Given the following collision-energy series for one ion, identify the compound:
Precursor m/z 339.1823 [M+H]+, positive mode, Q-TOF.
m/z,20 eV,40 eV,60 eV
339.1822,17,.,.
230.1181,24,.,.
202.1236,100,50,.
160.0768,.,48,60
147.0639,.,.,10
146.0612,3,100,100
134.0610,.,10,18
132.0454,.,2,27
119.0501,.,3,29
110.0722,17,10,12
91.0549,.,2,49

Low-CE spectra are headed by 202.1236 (C13H16NO+); high-CE spectra are headed by 146.0612 (C9H8NO+).
1. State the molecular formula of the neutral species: C19H22N4O2
2. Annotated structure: n1ccc(NC(=O)C(CC(C)C)N2Cc3ccccc3C2=O)c(C)n1
